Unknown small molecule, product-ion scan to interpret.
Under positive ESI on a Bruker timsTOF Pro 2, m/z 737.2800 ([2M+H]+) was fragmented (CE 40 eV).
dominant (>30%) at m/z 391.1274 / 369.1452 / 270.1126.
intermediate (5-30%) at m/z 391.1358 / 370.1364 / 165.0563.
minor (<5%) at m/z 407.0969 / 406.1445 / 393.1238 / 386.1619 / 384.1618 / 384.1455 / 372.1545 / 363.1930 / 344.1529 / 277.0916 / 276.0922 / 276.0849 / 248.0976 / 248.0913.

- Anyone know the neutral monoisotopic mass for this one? 368.1372
- Annotated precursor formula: C40H41N4O10+
- Which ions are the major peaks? 369.1452 C20H21N2O5+, 270.1126 C16H16NO3+, 165.0563 C9H9O3+
- Which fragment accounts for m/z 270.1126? C16H16NO3+
- What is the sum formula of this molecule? C20H20N2O5
- Unsaturation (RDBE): 12
- Groups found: amide, imide, methoxy, benzene ring
- Elucidated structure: O=C1CCC(=O)N1Cc1ccc(NC(=O)c2cc(OC)cc(OC)c2)cc1
